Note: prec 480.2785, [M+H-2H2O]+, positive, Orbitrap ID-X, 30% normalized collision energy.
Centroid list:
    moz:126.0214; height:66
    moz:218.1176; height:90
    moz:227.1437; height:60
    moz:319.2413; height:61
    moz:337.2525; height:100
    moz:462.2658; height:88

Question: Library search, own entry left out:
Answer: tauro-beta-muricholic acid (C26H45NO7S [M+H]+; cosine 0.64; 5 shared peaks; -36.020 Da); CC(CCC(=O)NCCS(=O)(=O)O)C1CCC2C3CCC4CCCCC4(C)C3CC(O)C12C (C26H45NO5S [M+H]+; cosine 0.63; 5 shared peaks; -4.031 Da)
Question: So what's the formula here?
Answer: C26H45NO7S
Question: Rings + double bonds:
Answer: 5
Question: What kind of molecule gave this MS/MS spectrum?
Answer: Steroids and steroid derivatives
Question: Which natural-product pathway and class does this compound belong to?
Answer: Terpenoids / Steroids / Cholane steroids
Question: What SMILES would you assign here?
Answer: C1C2C(C(O)CC3CC(O)CCC32C)C2CCC(C(C)CCC(=O)NCCS(=O)(=O)O)C2(C)C1O
Question: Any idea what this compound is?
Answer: Taurocholic acid
Question: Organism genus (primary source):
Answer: Homo
